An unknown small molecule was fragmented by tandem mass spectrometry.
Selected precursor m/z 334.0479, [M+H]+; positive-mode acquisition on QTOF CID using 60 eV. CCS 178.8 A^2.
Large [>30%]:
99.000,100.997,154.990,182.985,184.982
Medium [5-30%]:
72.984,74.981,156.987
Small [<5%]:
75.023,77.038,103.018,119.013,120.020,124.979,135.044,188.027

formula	C16H12ClNO5
name	methyl 3-(7-chloro-1,3-dioxaindane-5-amido)benzoate
smiles	COC(=O)c1cccc(NC(=O)c2cc(Cl)c3c(c2)OCO3)c1
